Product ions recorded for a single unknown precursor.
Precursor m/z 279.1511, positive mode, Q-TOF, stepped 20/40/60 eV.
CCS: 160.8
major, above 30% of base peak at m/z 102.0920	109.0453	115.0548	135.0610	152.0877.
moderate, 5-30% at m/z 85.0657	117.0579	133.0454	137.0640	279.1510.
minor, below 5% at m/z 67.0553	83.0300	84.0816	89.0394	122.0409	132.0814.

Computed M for [M+H]+: 279.1511 - 1.0073 = 278.1438
Taking C15H19FN2O2 from the 14 candidates at 10 ppm (+2.8 ppm error, RDBE 7).
Observed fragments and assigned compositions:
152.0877 C9H11FN+, loss of C6H9NO2
135.0610 C9H8F+, loss of C6H12N2O2
133.0454 C9H6F+, loss of C6H14N2O2
117.0579 C8H7N+, loss of C7H13FNO2
109.0453 C7H6F+, loss of C8H14N2O2; fluorobenzyl
102.0920 C5H12NO+, loss of C10H8FNO
85.0657 C5H9O+, loss of C10H11FN2O
Fragment-to-structure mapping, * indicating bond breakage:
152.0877 *NC1CC1c1ccccc1F
135.0610 *C1CC1c1ccccc1F
133.0454 *C1CC1c1ccccc1F
109.0453 *C(*)c1ccccc1F
Conclusion: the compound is O=C(NC1CCCOC1)NC1CC1c1ccccc1F, formula C15H19FN2O2.
Spatial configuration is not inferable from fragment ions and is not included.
